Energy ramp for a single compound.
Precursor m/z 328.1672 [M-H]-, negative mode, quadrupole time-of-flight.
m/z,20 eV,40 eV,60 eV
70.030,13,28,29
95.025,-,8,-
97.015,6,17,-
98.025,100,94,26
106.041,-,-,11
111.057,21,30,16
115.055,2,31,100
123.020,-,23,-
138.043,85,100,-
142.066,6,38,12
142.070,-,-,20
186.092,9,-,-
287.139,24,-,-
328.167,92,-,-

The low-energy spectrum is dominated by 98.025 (C4H4NO2-), the high-energy spectrum by 115.055 (C9H7-).
Q: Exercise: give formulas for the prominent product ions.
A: 287.139 C16H19N2O3-, 142.066 C10H8N-, 138.043 C6H6N2O2-, 123.020 C5H3N2O2-, 115.055 C9H7-, 111.057 C5H7N2O-, 106.041 C5H4N3-, 98.025 C4H4NO2-
Q: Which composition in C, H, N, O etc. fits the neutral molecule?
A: C18H23N3O3
Q: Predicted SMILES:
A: Cc1noc(C)c1NC(=O)N(CCCO)C1CCc2ccccc21
Q: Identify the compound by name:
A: 1-(2,3-dihydro-1H-inden-1-yl)-3-(3,5-dimethyl-1,2-oxazol-4-yl)-1-(3-hydroxypropyl)urea
